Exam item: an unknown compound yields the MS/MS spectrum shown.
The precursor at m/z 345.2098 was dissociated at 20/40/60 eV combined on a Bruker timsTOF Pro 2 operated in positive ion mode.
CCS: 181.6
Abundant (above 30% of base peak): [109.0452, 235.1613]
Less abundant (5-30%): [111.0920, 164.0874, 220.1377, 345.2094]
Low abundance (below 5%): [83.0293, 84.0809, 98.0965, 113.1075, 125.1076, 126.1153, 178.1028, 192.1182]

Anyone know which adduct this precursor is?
[M+H]+
Which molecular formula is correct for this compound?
C19H25FN4O
Molecule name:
1-[1-(3-cyclopropyl-1,2,4-oxadiazol-5-yl)ethyl]-4-[(4-fluorophenyl)methyl]-2-methylpiperazine
Any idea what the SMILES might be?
CC1CN(Cc2ccc(F)cc2)CCN1C(C)c1nc(C2CC2)no1
